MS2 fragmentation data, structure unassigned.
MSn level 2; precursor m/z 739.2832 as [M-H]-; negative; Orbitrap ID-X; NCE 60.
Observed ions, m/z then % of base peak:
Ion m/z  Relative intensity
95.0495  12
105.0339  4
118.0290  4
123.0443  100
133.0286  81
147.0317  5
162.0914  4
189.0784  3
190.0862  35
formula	C37H48N4O8S2
smiles	CCCCC1(CCCC)CN(c2ccccc2)c2cc(SC)c(OCC(=O)NC(C(=O)NC(CC)C(=O)O)c3ccc(O)cc3)cc2S(=O)(=O)N1
name	Odevixibat
